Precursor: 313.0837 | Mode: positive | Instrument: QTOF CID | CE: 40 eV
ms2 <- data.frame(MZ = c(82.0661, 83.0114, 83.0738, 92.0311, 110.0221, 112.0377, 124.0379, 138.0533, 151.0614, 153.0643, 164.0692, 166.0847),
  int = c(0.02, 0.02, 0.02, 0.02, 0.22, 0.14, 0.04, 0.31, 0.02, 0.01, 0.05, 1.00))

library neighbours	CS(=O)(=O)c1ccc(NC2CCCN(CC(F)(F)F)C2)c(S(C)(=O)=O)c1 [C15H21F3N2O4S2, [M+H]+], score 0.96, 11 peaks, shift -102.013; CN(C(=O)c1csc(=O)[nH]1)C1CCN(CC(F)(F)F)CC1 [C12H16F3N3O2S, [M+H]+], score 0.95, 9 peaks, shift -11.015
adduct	[M+H]+
candidate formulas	C11H15F3N2O3S (+2.8 ppm), C9H12N8O3S (+3.6 ppm), C8H15Cl2FN8 (-5.3 ppm), C13H22ClFOS2 (-6.5 ppm), C11H18ClF5S (+8.4 ppm); 66 CHNOPSFCl formulas within 10 ppm
formula	C11H15F3N2O3S
groups	tertiary amine; sulfonamide; piperidine; furan; trifluoromethyl
smiles	O=S(=O)(NC1CCN(CC(F)(F)F)CC1)c1ccco1
name	N-[1-(2,2,2-trifluoroethyl)piperidin-4-yl]furan-2-sulfonamide
